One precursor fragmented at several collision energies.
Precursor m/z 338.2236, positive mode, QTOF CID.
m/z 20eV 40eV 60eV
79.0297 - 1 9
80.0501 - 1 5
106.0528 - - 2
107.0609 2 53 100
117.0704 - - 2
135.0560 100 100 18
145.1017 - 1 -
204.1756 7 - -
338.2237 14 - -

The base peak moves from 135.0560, C7H7N2O+, at the lowest energy to 107.0609, C6H7N2+, at the highest.
{"adduct": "[M+H]+", "formula": "C21H27N3O", "smiles": "CC(C)c1ccc(C2CCCCN2C(=O)CCc2cnccn2)cc1"}
